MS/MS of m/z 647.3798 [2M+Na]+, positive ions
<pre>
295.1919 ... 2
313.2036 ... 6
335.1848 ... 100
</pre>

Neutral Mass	312.1950
Formula	C18H24N4O
Fragments	335.1848 C18H24N4NaO+
Smiles	Cc1cccc2nc(CNC(=O)CC3CC4CCC(C3)N4)cn12
Instrument	Bruker timsTOF Pro 2
Collision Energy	stepped 20/40/60 eV
Ccs	251.7
